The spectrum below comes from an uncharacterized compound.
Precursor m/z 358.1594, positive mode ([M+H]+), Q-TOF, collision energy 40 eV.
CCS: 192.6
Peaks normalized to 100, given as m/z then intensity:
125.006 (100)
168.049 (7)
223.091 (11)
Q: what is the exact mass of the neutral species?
357.1511
Which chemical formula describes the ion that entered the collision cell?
C19H24N3O2S+
Peak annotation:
223.091 C11H15N2OS+; 168.049 C8H10NOS+; 125.006 C6H5OS+
Interpret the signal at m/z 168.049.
C8H10NOS+
If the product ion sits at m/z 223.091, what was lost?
C8H9NO
Which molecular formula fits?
C19H23N3O2S
Rings/DBs:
10
Substructures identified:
amide; tertiary amine; benzene ring; piperazine; thiophene
Q: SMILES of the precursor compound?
Cc1ccc(C(=O)N2CCN(CC(=O)N(C)c3ccccc3)CC2)s1
